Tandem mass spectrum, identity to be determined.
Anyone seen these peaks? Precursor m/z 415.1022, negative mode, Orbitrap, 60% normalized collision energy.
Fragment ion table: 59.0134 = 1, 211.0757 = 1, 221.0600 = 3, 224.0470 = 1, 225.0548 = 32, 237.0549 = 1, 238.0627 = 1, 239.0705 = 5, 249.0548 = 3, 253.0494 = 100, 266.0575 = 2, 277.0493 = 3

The [M-H]- assignment implies a neutral mass of 415.1022 + 1.0073 = 416.1095 Da.
The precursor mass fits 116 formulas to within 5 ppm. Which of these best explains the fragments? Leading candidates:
C22H21FO5S +0.2 ppm, 100%
C14H17FN6O8 +0.7 ppm, 100%
C21H20O9 -3.0 ppm, 100%
Coverage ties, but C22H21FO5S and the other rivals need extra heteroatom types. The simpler C21H20O9 is right (-3.0 ppm; RDBE 12).
Assign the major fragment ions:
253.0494 C15H9O4-, loss of an anhydrohexose (C6H10O5)
239.0705 C15H11O3-, loss of C6H8O6
225.0548 C14H9O3-, loss of C7H10O6
Suggested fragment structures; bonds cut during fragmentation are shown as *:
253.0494 *Oc1cc(C)cc2c1C(=O)c1c(O)cccc1C2=O
239.0705 *c1cc(C)cc2c1C(=O)c1c(O)cccc1C2=O
Assign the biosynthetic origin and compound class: Polyketides; Polycyclic aromatic polyketides; Anthraquinones and anthrones
Where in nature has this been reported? Picramnia latifolia
Identified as Chrysophanein (C21H20O9); SMILES: Cc1cc(OC2OC(CO)C(O)C(O)C2O)c2c(c1)C(=O)c1cccc(O)c1C2=O
